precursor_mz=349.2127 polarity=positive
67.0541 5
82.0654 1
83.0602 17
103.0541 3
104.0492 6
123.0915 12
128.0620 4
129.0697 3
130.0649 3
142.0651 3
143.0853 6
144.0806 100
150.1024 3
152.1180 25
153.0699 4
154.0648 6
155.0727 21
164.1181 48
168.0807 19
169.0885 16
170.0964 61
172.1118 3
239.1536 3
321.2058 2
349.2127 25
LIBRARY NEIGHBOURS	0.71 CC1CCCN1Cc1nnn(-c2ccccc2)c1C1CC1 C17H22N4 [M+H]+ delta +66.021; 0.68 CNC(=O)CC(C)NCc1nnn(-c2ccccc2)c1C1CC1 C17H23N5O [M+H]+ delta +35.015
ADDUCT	[M+H]+
FORMULA	C20H24N6
SMILES	Cn1ccnc1C1CCN(Cc2nnn(-c3ccccc3)c2C2CC2)C1
INSTRUMENT	Orbitrap ID-X
COLLISION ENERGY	30% (normalized)
